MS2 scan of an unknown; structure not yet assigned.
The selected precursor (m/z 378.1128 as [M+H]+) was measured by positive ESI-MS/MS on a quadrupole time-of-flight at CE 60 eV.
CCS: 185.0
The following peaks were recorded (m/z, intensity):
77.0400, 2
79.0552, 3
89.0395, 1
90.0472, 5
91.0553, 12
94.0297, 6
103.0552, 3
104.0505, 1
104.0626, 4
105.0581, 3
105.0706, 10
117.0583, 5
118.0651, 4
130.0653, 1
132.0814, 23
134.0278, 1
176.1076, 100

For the [M+H]+ case the neutral comes to 378.1128 - 1.0073 = 377.1055 Da.
119 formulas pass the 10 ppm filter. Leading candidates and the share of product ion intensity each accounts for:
C10H19N9O3S2 +0.8 ppm, 100%
C12H14F3N7O4 -1.1 ppm, 100%
C15H13F2N7O3 +1.9 ppm, 100%
C12H18Cl2FN9 +2.4 ppm, 100%
C17H19N3O5S +2.6 ppm, 100%
The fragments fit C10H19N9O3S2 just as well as C17H19N3O5S, but the true formula is C17H19N3O5S (+2.6 ppm, RDBE 10).
Candidate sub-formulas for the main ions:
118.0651 C8H8N+, loss of C9H12N2O5S
117.0583 C8H7N+, loss of C9H13N2O5S
94.0297 C5H4NO+, loss of C12H16N2O4S
91.0553 C7H7+, loss of C10H13N3O5S; benzyl/tropylium
90.0472 C7H6+, loss of C10H14N3O5S
Fragment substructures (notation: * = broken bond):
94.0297 *c1ncccc1O
91.0553 *Cc1ccc(*)cc1
90.0472 *Cc1ccc(*)cc1
Spectrum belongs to 3-hydroxy-N-{[4-(morpholine-4-sulfonyl)phenyl]methyl}pyridine-2-carboxamide (C17H19N3O5S); structure given as O=C(NCc1ccc(S(=O)(=O)N2CCOCC2)cc1)c1ncccc1O.
